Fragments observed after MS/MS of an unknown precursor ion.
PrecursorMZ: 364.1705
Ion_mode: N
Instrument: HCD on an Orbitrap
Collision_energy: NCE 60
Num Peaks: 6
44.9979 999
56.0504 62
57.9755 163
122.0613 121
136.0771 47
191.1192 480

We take [M+HCOO]-, so the intact neutral weighs 364.1705 - 44.9982 = 319.1723 Da.
11 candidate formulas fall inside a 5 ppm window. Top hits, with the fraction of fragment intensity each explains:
C17H25N3OS +1.5 ppm, 100%
C14H26FN3O2S -2.1 ppm, 100%
C12H20F3N7 -2.9 ppm, 91%
C15H30NO2PS -3.7 ppm, 74%
C14H23F2N3O3 +4.9 ppm, 91%
Parsimony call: C17H25N3OS (+1.5 ppm, RDBE 7) beats C14H26FN3O2S, which covers the fragments equally but needs more heteroatom kinds.
Key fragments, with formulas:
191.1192 C11H15N2O-, loss of C7H11NO2S
136.0771 C8H10NO-, loss of C10H16N2O2S
122.0613 C7H8NO-, loss of C11H18N2O2S
57.9755 CNS-, loss of C17H26N2O3
56.0504 C3H6N-, loss of C15H20N2O3S
Rough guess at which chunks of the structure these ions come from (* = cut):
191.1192 *N1CCN(c2cccc(OC)c2)CC1
122.0613 *N(*)c1cccc(OC)c1
Taken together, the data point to O(C)c1cccc(N2CCN(C(=S)NC3CCCC3)CC2)c1 (C17H25N3OS).
